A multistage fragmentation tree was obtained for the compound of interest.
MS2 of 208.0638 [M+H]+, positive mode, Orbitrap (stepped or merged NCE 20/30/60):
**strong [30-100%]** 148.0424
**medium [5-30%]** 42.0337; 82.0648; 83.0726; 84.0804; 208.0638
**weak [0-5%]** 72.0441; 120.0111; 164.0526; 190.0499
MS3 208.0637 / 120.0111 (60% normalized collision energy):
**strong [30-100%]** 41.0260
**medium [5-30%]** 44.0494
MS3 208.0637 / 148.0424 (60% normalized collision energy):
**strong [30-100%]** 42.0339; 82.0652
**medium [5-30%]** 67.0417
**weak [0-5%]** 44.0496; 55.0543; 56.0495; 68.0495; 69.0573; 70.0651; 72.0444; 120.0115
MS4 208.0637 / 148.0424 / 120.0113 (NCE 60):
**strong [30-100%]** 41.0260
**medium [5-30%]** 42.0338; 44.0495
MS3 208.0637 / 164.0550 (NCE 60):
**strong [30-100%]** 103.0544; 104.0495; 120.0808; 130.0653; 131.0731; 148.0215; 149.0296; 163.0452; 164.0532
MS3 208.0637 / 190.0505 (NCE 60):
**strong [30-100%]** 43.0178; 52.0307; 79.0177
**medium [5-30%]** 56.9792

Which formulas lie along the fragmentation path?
C7H14NO4S+, minus C4H8O2 gives C3H6NO2S+
C7H14NO4S+, minus C2H4O2 gives C5H10NO2S+, minus C2H4 gives C3H6NO2S+
Formula	C7H13NO4S
Smiles	CN1CCS(=O)(=O)CC1CC(=O)O
